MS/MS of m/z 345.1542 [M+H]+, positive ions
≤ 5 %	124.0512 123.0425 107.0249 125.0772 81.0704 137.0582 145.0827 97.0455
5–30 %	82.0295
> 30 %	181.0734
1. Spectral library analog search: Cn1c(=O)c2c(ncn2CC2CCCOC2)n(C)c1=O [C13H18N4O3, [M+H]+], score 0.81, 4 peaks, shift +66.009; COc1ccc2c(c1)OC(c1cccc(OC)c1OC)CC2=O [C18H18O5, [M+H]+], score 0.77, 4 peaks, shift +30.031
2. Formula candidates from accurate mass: C10H17FN10O3 (0.0 ppm), C10H25FN6O2S2 (+1.4 ppm), C15H19F3N4O2 (+2.7 ppm), C15H31Cl2O2P (+8.9 ppm); 64 CHNOPSFCl formulas within 10 ppm
3. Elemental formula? C15H19F3N4O2
4. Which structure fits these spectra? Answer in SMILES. c1(C#N)c(NC2CCCCC2CC(F)(F)F)n(C)c(=O)n(C)c1=O
5. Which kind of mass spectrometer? Bruker timsTOF Pro 2
6. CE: 40 eV
7. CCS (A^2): 172.1
